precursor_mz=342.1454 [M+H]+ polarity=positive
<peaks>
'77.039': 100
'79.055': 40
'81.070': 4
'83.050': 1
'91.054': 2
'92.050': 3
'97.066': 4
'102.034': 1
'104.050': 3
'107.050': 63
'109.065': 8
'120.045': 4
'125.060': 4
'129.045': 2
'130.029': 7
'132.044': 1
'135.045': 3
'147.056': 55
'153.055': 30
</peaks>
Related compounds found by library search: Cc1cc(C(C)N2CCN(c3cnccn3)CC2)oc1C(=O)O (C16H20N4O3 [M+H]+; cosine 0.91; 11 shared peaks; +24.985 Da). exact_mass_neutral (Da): 341.1376. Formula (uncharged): C18H19N3O4. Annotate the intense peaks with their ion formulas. 147.056 C8H7N2O+, 107.050 C7H7O+, 77.039 C6H5+. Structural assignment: Cc1cc(C(C)N(C)Cc2nc3ccccc3c(=O)[nH]2)oc1C(=O)O. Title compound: 3-methyl-5-(1-{methyl[(4-oxo-3,4-dihydroquinazolin-2-yl)methyl]amino}ethyl)furan-2-carboxylic acid. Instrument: Bruker timsTOF Pro 2. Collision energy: 60 eV. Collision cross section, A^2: 176.7.
